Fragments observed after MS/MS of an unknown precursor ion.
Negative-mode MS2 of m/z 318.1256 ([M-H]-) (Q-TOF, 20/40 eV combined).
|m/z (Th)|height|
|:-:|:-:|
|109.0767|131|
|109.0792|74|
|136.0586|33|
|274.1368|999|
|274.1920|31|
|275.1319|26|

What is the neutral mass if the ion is [M-H]-? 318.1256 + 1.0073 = 319.1329 Da.
formula_candidates=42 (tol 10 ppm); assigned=C16H18FN3O3; error=-1.1 ppm; rdbe=9
Formulas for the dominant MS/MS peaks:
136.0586 C8H7FN-, loss of C8H10N2O3
109.0767 C6H9N2-, loss of C10H8FNO3
Hence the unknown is Cc1cc(C(NC(=O)c2c(C)nn(C)c2C)C(=O)O)ccc1F, corresponding to C16H18FN3O3.
